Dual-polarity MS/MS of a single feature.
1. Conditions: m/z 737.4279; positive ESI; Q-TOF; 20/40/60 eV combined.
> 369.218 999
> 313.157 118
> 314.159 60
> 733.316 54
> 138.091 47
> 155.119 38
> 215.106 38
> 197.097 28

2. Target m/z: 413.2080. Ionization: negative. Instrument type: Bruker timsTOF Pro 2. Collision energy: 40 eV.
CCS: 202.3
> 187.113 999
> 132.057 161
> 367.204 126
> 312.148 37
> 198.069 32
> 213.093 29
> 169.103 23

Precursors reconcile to 368.2103 from 737.4279 as [2M+H]+, 368.2098 from 413.2080 as [M+HCOO]-.
formula: C22H28N2O3
fragments: from the [M+HCOO]- precursor, 367.204 C22H27N2O3-, 312.148 C18H20N2O3-, 198.069 C13H10O2-, 187.113 C13H15O-, 132.057 C9H8O-
smiles: Cc1noc(C)c1C(C)CNC(=O)C1CC12CC(C)(C)Oc1ccccc12
